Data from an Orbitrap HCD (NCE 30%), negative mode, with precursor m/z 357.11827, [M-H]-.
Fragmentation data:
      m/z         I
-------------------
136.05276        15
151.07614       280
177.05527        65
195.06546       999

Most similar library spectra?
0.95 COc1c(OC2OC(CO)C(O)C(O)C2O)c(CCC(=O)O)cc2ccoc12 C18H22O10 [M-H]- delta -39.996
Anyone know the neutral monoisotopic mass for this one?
358.1264
Possible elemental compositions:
C12H22Cl2F2N6 (+1.2 ppm), C18H19FN4OS (-2.3 ppm), C16H22O9 (-2.3 ppm), C17H26O4S2 (-4.8 ppm); 46 CHNOPSFCl formulas within 5 ppm
What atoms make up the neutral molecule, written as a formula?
C16H22O9
Give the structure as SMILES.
COc1ccc(CCC(=O)O)c(OC2OC(CO)C(O)C(O)C2O)c1
Compound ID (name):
3-(2-Glucosyloxy-4-Methoxyphenyl)propanoic acid
